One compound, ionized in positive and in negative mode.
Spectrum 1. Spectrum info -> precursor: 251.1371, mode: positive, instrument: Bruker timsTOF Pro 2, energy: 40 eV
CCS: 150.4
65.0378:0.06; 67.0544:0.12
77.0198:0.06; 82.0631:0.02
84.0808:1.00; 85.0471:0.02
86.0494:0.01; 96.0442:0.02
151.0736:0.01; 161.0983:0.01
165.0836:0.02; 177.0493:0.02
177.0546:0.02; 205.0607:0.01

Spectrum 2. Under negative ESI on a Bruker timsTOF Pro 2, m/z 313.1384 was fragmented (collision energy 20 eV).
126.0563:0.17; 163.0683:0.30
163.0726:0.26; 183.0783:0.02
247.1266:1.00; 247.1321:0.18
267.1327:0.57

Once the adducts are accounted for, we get 268.1404 from 251.1371 as [M+H-H2O]+, 268.1402 from 313.1384 as [M+HCOO]-.
Q: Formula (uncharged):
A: C11H19F3N2O2
Q: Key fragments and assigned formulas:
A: from the [M+H-H2O]+ precursor, 84.0808 C5H10N+; 67.0544 C5H7+; 65.0378 C5H5+
Q: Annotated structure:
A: CC(C)C(NC(=O)NC1CC(C)(O)C1)C(F)(F)F
